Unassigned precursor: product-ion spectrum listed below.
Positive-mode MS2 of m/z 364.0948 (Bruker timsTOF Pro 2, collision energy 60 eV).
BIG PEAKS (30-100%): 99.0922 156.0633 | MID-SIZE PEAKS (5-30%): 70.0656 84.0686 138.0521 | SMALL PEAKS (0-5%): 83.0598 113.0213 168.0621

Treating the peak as [M+H]+ leaves a neutral of 364.0948 - 1.0073 = 363.0875 Da.
Neutral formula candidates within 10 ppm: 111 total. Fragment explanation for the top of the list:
C14H14ClF4N5 +0.4 ppm, 100%
C13H15F2N3O7 -0.8 ppm, 100%
C9H11F6N7O2 -0.9 ppm, 100%
C14H16F3N3O3S +3.0 ppm, 100%
C20H17N3S2 +3.1 ppm, 100%
Coverage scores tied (C14H16F3N3O3S, C20H17N3S2); formula set to C14H16F3N3O3S (+3.0 ppm, RDBE 7).
Diagnostic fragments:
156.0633 C5H9F3NO+, loss of C9H8N2O2S
138.0521 C5H7F3N+, loss of C9H10N2O3S
99.0922 C5H11N2+, loss of C9H6F3NO3S
84.0686 C4H8N2+, loss of C10H9F3NO3S
70.0656 C4H8N+, loss of C10H9F3N2O3S
The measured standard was 2-{[4-(3,3,3-trifluoro-2-hydroxypropyl)piperazin-1-yl]sulfonyl}benzonitrile (C14H16F3N3O3S), SMILES N#Cc1ccccc1S(=O)(=O)N1CCN(CC(O)C(F)(F)F)CC1.
